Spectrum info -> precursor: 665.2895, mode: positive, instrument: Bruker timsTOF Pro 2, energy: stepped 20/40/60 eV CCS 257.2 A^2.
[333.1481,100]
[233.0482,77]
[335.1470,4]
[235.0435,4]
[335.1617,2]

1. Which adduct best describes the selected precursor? [2M+H]+
2. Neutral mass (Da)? 332.1404
3. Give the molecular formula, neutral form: C17H21ClN4O
4. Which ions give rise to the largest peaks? 333.1481 C17H22ClN4O+, 233.0482 C12H10ClN2O+
5. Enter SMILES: Cc1nn(-c2ccc(C(=O)N3CCC(CN)C3)cc2)c(C)c1Cl
